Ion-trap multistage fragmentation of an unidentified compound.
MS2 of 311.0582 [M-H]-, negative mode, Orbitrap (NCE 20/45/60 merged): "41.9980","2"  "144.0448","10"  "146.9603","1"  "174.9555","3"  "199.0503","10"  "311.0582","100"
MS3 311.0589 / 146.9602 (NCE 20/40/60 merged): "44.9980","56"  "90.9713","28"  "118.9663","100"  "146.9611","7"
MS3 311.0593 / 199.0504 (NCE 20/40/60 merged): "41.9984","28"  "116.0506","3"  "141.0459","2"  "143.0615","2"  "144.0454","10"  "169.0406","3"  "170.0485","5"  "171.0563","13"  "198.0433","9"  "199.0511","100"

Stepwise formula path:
C17H12ClN2O2-, minus C6H5Cl gives C11H7N2O2-
Proposed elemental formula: C17H13ClN2O2. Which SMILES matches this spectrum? O=C(NCc1cncc(-c2ccco2)c1)c1cccc(Cl)c1.
